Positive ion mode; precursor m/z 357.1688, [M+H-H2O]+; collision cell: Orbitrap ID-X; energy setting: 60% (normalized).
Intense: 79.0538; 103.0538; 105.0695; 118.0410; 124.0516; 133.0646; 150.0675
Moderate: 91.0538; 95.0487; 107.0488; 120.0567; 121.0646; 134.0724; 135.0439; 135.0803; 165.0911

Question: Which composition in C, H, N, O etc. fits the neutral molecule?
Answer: C21H26O6
Question: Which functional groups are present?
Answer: phenol; alcohol; methoxy; benzene ring
Question: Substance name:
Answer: Myrislignan
Question: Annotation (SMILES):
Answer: C=CCc1cc(OC)c(OC(C)C(O)c2ccc(O)c(OC)c2)c(OC)c1
